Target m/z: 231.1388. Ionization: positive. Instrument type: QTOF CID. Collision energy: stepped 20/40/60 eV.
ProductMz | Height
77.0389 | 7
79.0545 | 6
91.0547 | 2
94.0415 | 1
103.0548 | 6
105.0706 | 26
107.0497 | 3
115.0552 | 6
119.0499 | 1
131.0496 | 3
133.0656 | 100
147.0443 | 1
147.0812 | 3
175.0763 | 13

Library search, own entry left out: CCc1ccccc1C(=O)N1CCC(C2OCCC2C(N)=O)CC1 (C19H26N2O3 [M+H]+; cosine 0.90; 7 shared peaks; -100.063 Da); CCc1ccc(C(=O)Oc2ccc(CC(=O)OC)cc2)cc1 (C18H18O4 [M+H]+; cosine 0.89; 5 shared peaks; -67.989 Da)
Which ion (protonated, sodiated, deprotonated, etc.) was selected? [M+H-H2O]+
Give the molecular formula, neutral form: C15H20O3
Can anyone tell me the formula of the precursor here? C15H19O2+
Give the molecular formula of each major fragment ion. 175.0763 C11H11O2+, 133.0656 C9H9O+, 115.0552 C9H7+, 107.0497 C7H7O+, 105.0706 C8H9+, 103.0548 C8H7+, 79.0545 C6H7+, 77.0389 C6H5+
Which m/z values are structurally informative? 77.0389 = phenyl
Assigned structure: CC(C)COc1ccc(C2(C(=O)O)CCC2)cc1
